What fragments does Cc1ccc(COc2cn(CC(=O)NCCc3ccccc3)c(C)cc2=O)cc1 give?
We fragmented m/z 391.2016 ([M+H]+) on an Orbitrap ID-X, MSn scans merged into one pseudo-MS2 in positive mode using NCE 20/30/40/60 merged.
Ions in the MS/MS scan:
105.0698 100
287.1394 58
126.0549 52
95.0491 24
79.0542 22
51.0230 21
391.2022 16
166.0499 16
103.0542 11
77.0385 10
91.0541 9
117.0698 8
